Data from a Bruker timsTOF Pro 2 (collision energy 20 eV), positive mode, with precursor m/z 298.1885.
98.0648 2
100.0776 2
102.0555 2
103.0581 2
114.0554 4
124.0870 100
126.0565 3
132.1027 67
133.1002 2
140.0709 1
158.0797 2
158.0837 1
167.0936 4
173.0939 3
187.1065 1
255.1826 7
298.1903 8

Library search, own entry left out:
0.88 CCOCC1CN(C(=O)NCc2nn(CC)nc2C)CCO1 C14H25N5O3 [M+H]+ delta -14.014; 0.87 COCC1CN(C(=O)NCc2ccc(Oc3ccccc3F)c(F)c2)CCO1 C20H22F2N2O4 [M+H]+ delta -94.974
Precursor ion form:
[M+H]+
What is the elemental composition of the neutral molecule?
C13H23N5O3
Write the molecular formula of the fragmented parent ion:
C13H24N5O3+
Q: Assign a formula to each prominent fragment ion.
132.1027 C6H14NO2+, 124.0870 C6H10N3+, 114.0554 C5H8NO2+
Propose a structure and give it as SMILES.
CCn1nc(C)c(CNC(=O)N2CCOC(COC)C2)n1
